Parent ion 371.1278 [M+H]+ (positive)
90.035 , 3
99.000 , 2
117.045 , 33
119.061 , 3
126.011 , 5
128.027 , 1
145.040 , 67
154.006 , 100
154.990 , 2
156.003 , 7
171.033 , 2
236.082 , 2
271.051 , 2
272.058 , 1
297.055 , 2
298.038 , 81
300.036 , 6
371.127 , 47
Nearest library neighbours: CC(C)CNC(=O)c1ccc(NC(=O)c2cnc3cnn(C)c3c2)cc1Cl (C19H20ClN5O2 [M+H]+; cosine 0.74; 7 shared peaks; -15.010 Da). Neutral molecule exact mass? 370.1197. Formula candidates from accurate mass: C15H20FN4O4P (-0.3 ppm), C14H16F2N6O4 (+1.1 ppm), C19H19ClN4O2 (+2.4 ppm), C15H12F2N10 (-2.5 ppm), C17H23O7P (+6.4 ppm); 120 CHNOPSFCl formulas within 10 ppm. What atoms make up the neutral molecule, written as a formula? C19H19ClN4O2. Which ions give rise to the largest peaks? 298.038 C15H9ClN3O2+, 154.006 C7H5ClNO+, 145.040 C8H5N2O+, 126.011 C6H5ClN+, 117.045 C7H5N2+. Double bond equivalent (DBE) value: 12. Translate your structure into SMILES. CC(C)CNC(=O)c1ccc(NC(=O)c2cnc3cc[nH]c3c2)cc1Cl. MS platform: Bruker timsTOF Pro 2. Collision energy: 20/40/60 eV combined. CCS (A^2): 187.0.
